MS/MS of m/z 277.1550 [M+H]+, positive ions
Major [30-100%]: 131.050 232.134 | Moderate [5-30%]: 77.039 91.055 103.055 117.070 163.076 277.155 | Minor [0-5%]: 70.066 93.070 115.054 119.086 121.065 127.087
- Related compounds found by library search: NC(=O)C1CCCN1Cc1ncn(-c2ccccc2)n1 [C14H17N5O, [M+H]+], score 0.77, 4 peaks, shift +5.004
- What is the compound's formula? C15H20N2O3
- Identify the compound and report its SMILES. COC(=O)c1ccc(CCN2CCCC2C(N)=O)cc1
- Instrument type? Bruker timsTOF Pro 2
- Collision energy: stepped 20/40/60 eV
- Collision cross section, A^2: 167.6
